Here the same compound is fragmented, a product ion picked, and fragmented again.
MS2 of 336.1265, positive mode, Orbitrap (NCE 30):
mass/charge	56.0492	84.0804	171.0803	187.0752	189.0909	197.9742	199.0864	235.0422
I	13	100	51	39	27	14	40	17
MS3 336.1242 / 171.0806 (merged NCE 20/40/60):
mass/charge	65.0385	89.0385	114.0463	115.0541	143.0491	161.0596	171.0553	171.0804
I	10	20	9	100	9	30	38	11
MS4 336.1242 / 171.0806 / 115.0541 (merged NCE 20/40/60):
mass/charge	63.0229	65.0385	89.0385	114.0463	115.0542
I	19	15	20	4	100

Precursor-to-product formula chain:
C17H22NO4S+, minus C5H11NO3S gives C12H11O+, minus C3H4O gives C9H7+
Adduct	[M+H]+
Formula	C17H21NO4S
Smiles	CCOc1ccc2cc(S(=O)(=O)NCC3CCCO3)ccc2c1
